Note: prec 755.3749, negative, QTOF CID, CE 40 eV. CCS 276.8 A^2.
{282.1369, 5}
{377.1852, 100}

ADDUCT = [2M-H]-
NEUTRAL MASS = 378.1917
FORMULA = C19H22N8O
SMILES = Cc1nc(CN2CCN(c3ccc(C(=O)Nc4ccccc4)nn3)CC2)n[nH]1
NAME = 6-{4-[(5-methyl-1H-1,2,4-triazol-3-yl)methyl]piperazin-1-yl}-N-phenylpyridazine-3-carboxamide
